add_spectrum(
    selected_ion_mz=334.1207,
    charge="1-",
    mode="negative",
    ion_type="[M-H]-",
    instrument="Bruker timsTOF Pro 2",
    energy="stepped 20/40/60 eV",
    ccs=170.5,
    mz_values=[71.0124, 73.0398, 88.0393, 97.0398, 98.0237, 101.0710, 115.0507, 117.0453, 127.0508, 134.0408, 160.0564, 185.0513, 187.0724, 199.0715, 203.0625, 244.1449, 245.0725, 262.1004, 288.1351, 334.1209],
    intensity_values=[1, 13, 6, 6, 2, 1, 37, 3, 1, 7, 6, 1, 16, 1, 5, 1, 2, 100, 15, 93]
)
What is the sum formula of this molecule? C16H18FN3O4. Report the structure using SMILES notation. CC(=O)NC(Cc1c[nH]c2cc(F)ccc12)C(=O)NCCC(=O)O.
